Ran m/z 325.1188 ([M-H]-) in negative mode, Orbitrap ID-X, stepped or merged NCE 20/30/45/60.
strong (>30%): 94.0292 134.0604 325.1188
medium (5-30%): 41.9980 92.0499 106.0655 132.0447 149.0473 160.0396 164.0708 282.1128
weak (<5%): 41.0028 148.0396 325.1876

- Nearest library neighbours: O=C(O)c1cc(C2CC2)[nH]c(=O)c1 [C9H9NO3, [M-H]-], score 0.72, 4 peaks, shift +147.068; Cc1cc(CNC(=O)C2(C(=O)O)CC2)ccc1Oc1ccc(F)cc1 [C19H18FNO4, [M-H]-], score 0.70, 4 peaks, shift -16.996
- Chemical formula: C18H18N2O4
- Identify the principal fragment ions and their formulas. 134.0604 C8H8NO-; 94.0292 C5H4NO-; 41.9980 CNO-
- Structurally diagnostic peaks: 41.9980 = cyanate
- Proper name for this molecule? N-(4-acetylphenyl)-7-methoxy-5-oxo-1,2,3,5-tetrahydroindolizine-8-carboxamide
- Elucidated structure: COc1cc(=O)n2c(c1C(=O)Nc1ccc(C(C)=O)cc1)CCC2
